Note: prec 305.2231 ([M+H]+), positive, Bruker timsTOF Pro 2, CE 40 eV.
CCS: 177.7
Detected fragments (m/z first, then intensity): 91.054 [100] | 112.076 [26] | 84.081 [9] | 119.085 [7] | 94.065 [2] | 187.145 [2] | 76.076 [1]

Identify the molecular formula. C18H28N2O2. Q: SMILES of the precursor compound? CCC(c1ccccc1)N1CCC(C(=O)NCCCO)CC1.
